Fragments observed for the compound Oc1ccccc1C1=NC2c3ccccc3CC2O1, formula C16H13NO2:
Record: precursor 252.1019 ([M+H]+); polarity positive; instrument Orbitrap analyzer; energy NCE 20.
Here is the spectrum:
115.0542 (4) "C9H7+"
120.0443 (2) "C7H6NO+"
121.0283 (6) "C7H5O2+"
132.0806 (50) "C9H10N+"
252.1019 (100) "C16H14NO2+"
